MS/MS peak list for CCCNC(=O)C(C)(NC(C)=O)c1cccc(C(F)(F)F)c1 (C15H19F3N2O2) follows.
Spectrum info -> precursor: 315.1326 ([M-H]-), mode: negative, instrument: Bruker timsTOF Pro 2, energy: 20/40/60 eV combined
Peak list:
84.0460(2)[C4H6NO-] 145.0275(29)[C7H4F3-] 147.0615(2) 187.0743(6) 210.0732(2)[C11H10F2NO-] 215.0557(4) 230.0799(100)[C11H11F3NO-] 315.1318(2)[C15H18F3N2O2-]
